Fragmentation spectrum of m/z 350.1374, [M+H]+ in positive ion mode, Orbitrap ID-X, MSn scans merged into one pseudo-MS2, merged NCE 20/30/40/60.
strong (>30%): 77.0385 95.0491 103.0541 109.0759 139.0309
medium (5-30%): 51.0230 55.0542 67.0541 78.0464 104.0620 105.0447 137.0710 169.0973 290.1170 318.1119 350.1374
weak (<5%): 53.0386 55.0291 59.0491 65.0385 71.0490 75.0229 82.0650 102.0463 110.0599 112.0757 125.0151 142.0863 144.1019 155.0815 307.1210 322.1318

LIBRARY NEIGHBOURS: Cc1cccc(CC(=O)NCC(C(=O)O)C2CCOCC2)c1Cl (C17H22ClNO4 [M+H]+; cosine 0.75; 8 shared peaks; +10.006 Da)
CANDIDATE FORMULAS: C16H19F4NO3 (0.0 ppm), C15H20N5O3P (-0.7 ppm), C16H20ClN5O2 (-1.2 ppm), C9H19F4N7OS (-1.9 ppm), C12H26F2NO4PS (+3.7 ppm); 37 CHNOPSFCl formulas within 5 ppm
FORMULA: C16H20ClN5O2
GROUPS: ester, methoxy, benzene ring, piperidine, aryl chloride
SMILES: COC(=O)C1CCN(c2nnnn2CCc2ccc(Cl)cc2)CC1
